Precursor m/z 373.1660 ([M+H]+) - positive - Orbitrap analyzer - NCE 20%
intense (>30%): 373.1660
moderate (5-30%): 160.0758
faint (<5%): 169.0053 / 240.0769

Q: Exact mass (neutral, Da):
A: 372.1586
Q: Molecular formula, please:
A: C22H20N4O2
Q: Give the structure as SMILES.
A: Cc1ccc2nc3c(cc(C(=O)N4CCc5ccccc5C4)n3C)c(=O)n2c1
